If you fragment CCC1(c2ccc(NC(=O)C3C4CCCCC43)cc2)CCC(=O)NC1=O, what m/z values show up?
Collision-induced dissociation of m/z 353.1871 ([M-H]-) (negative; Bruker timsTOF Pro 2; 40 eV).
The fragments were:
324.1488 [1.00], 229.0626 [0.59], 202.0751 [0.30],
353.1872 [0.14], 323.1417 [0.08], 268.1710 [0.08],
187.0516 [0.06], 239.1312 [0.05], 238.1269 [0.03]
CCS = 200.6
